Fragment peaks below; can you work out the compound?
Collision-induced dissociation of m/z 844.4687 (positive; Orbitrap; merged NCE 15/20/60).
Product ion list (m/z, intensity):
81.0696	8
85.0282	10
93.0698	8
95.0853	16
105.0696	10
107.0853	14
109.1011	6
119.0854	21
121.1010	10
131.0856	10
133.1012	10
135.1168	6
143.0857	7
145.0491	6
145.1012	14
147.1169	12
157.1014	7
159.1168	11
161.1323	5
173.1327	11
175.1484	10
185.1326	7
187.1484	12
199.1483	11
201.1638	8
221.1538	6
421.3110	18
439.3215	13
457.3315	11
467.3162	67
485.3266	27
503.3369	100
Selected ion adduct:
[M+NH4]+
Calculated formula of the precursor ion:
C42H70NO16+
Molecular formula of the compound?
C42H66O16
Predicted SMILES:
CC1CCC2(C(=O)OC3OC(COC4OC(CO)C(O)C(O)C4O)C(O)C(O)C3O)CCC3(C)C(=CCC4C5(C)CCC(O)C(C)(C(=O)O)C5CCC43C)C2C1(C)O
